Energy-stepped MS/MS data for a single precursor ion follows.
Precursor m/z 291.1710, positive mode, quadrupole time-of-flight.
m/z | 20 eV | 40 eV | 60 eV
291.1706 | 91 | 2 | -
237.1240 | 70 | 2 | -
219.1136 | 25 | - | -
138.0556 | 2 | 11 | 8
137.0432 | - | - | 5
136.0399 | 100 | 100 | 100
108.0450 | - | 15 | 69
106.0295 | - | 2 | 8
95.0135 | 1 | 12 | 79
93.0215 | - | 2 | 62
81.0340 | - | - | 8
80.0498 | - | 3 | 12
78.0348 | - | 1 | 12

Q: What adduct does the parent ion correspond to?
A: [M+H]+
Q: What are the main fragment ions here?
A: 237.1240 C12H17N2O3+, 219.1136 C12H15N2O2+, 138.0556 C7H8NO2+, 136.0399 C7H6NO2+, 108.0450 C6H6NO+, 93.0215 C5H3NO+, 80.0498 C5H6N+, 78.0348 C5H4N+
Q: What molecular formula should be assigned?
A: C16H22N2O3
Q: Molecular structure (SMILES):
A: N1(C(=O)c2ccc(OC)nc2)CCC(OCC2CC2)CC1
